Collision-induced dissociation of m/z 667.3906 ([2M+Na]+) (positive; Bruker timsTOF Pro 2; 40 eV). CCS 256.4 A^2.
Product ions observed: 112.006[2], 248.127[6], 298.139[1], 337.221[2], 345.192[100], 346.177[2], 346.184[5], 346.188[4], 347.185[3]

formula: C16H26N4O3
precursor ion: C32H52N8NaO6+
rdbe: 6
smiles: CCOC1CC(C(=O)N2CCCC(O)(Cc3nncn3C)C2)C1
